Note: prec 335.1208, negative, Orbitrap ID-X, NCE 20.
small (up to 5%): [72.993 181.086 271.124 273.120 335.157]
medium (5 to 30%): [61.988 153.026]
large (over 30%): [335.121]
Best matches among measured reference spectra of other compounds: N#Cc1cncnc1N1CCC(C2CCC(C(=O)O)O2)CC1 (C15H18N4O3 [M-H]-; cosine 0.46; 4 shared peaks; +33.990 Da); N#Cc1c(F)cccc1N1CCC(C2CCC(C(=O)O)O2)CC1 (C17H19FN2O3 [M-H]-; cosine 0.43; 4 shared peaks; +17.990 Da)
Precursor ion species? [M-H]-
What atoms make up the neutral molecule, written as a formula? C17H18F2N2O3
Precursor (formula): C17H17F2N2O3-
Write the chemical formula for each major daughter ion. 153.026 C7H3F2N2-
Any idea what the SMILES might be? N#Cc1cc(F)c(N2CCC(C3CCC(C(=O)O)O3)CC2)c(F)c1
